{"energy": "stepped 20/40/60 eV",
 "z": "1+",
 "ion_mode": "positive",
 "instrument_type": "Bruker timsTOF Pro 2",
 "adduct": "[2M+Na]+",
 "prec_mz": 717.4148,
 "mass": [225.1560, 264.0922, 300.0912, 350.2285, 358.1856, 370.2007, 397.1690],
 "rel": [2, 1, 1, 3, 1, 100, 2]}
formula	C18H26FN5O
smiles	CCc1noc(C)c1CN(C)CC1CC(F)CN1Cc1cncnc1
